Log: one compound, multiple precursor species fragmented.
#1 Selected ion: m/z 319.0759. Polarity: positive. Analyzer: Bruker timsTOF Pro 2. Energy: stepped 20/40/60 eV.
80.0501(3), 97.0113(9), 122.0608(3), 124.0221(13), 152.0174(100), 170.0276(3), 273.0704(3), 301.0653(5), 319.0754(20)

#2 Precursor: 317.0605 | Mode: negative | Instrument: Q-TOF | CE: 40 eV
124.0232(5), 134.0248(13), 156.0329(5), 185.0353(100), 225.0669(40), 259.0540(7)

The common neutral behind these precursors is 318.0686 from 319.0759 as [M+H]+; 318.0678 from 317.0605 as [M-H]-.
{"formula": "C15H14N2O4S", "fragments": "from the [M-H]- precursor, 259.0540 C13H11N2O2S-, 134.0248 C7H4NO2-, 124.0232 C6H6NS-", "smiles": "O=C(O)COc1cccc(NC(=O)c2csc(C3CC3)n2)c1"}
